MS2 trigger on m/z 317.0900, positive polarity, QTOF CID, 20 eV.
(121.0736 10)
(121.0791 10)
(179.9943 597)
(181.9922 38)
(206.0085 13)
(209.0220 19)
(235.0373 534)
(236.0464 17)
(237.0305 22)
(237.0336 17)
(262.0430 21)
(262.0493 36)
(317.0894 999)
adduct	[M+H]+
candidate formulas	C15H16N4S2 (+3.4 ppm), C9H10F2N8O3 (-5.3 ppm), C10H22FN2O2PS2 (-5.4 ppm), C10H8F4N8 (+6.1 ppm), C11H16ClF3N2O3 (+8.1 ppm); 67 CHNOPSFCl formulas within 10 ppm
formula	C15H16N4S2
precursor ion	C15H17N4S2+
smiles	Cc1cnn(C2CN(Cc3csc(-c4cccs4)n3)C2)c1
